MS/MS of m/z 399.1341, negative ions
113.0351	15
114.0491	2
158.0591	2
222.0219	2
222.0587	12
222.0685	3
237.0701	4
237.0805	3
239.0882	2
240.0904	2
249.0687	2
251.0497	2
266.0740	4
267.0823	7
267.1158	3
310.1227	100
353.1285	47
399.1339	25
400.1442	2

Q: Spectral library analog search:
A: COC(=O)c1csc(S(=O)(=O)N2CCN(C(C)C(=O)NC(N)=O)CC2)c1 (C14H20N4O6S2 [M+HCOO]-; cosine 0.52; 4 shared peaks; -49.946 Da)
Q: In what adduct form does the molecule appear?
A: [M+HCOO]-
Q: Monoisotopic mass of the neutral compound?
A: 354.1362
Q: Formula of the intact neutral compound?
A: C15H22N4O4S
Q: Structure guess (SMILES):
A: CC(NC(N)=O)C(=O)N1CCc2c(cccc2S(=O)(=O)N(C)C)C1
Q: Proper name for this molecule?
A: [(2S)-1-[5-(dimethylsulfamoyl)-1,2,3,4-tetrahydroisoquinolin-2-yl]-1-oxopropan-2-yl]urea
Q: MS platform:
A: Bruker timsTOF Pro 2
Q: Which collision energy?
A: stepped 20/40/60 eV
Q: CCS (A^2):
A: 183.3
